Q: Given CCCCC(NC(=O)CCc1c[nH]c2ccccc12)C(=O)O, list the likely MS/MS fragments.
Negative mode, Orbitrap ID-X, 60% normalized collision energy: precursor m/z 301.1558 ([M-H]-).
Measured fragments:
"MZ","int"
"130.086","100"
"116.050","15"
"58.029","8"
"82.065","4"
"142.065","3"
"41.998","3"
"128.107","3"
"144.081","2"
